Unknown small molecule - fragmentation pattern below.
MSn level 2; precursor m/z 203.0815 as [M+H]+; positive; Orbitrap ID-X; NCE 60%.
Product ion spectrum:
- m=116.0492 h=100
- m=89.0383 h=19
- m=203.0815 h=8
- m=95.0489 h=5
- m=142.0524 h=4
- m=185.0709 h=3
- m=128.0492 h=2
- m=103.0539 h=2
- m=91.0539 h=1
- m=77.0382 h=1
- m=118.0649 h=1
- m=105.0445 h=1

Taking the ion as [M+H]+, the neutral mass is 203.0815 - 1.0073 = 202.0742 Da.
A 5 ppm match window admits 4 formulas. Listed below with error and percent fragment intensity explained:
C11H10N2O2 0.0 ppm, 100%
C8H14ClF3 +3.0 ppm, 0%
C6H11ClN6 +4.2 ppm, 1%
Under C11H10N2O2, m/z 142.0524 reads as C9H6N2+; under C6H11ClN6 it has no valid formula.
C11H10N2O2 explains the most fragment signal, so it is taken as the formula (0.0 ppm, 8 rings plus double bonds).
Product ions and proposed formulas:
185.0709 C11H9N2O+, loss of water (H2O)
142.0524 C9H6N2+, loss of C2H5O2
Annotation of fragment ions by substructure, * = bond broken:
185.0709 *C(=O)c1cc(-c2ccccc2)n(C)n1
142.0524 *c1cc(-c2ccccc2)n(*)n1
Final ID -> Cn1nc(C(=O)O)cc1-c1ccccc1 | C11H10N2O2
